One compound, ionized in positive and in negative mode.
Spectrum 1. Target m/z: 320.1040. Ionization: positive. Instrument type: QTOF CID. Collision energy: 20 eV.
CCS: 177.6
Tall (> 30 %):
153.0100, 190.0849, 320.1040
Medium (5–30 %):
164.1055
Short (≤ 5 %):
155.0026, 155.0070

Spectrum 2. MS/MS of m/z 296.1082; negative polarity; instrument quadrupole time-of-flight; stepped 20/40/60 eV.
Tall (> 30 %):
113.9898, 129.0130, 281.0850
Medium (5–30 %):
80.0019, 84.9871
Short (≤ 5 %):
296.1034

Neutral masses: 297.1148 from 320.1040 as [M+Na]+, 297.1155 from 296.1082 as [M-H]-.
1. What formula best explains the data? C13H19N3O3S
2. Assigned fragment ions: from the [M-H]- precursor, 281.0850 C12H15N3O3S-; 129.0130 C4H5N2OS-; 113.9898 C3H2N2OS-; 84.9871 C2HN2S-
3. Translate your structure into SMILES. COc1cnc(NC(=O)NC2(C3CCCCO3)CC2)s1
